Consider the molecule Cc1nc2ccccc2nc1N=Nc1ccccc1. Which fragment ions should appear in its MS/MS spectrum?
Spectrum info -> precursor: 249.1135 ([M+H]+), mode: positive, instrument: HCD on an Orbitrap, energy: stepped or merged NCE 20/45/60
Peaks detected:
95.0488 <48%>
104.0491 <13%>
105.0445 <12%> C6H5N2+
119.0602 <35%>
129.0444 <15%> C8H5N2+
146.0711 <38%>
249.1135 <100%> C15H13N4+
